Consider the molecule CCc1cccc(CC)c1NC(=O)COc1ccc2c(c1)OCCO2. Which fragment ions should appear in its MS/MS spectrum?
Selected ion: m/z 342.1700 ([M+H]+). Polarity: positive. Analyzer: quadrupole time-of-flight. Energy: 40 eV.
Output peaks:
93.0337=4 (C6H5O+); 96.0206=25 (C5H4O2+); 107.0129=7 (C6H3O2+); 119.0733=7 (C8H9N+); 120.0810=11 (C8H10N+); 122.0968=8 (C8H12N+);
124.0159=6 (C6H4O3+); 134.0606=6 (C8H8NO+); 134.0965=13 (C9H12N+); 135.0445=20 (C8H7O2+); 137.0602=32 (C8H9O2+); 148.1126=100 (C10H14N+);
150.1278=6 (C10H16N+); 151.0394=6 (C8H7O3+); 152.0472=98 (C8H8O3+); 162.0917=5 (C10H12NO+); 162.1284=25 (C11H16N+); 165.0553=59 (C9H9O3+);
172.1127=5 (C12H14N+); 176.1076=13 (C11H14NO+)
CCS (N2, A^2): 182.9
